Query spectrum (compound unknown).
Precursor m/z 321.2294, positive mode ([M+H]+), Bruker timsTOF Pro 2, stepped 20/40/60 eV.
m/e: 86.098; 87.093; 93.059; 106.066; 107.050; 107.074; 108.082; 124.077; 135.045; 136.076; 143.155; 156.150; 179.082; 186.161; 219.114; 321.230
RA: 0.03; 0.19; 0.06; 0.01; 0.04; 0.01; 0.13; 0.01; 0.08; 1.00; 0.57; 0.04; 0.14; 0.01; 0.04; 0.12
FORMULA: C17H28N4O2
SMILES: O=c1[nH]c(C)cc(C)c1CNC(=O)N1CCN(C(C)(C)C)CC1
